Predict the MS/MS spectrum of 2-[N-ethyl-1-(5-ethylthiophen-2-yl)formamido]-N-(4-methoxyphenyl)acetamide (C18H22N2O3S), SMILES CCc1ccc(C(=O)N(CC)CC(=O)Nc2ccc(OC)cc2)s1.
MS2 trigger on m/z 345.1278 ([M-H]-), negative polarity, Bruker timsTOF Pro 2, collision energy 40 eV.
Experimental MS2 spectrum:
strong (>30%): 111.0276 [C6H7S-] 134.0247 [C7H4NO2-] 204.0534 [C10H8N2O3-]
medium (5-30%): 78.0346 [C5H4N-] 106.0299 [C6H4NO-] 107.0375 [C6H5NO-]
weak (<5%): 189.0291
Ion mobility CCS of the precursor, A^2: 192.4
